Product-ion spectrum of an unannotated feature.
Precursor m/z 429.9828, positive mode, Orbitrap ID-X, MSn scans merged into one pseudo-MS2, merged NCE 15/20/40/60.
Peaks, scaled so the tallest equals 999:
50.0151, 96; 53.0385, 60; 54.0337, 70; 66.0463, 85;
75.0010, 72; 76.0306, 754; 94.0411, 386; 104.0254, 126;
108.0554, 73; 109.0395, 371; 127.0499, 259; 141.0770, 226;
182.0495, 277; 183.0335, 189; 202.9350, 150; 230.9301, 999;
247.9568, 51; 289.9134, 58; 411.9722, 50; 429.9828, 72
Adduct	[M+H]+
Formula	C13H12IN5O2S
Smiles	Cc1cc(C(=O)NNC(=S)NC(=O)c2ccccc2I)n[nH]1
